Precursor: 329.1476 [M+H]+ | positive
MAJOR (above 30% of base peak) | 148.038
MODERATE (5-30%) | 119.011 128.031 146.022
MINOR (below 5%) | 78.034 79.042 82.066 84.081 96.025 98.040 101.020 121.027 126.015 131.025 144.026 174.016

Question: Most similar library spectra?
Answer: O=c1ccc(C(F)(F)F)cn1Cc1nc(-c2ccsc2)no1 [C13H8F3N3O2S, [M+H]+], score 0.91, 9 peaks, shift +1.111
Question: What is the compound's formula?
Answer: C16H19F3N2O2
Question: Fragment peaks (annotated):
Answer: 174.016 C7H3F3NO+, 148.038 C6H5F3N+, 146.022 C6H3F3N+, 126.015 C6H2F2N+
Question: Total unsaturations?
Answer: 7
Question: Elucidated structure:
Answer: O=C(c1ccncc1C(F)(F)F)N1CCCC(OCC2CC2)C1
Question: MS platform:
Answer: Bruker timsTOF Pro 2
Question: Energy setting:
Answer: 60 eV
Question: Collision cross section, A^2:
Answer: 172.4
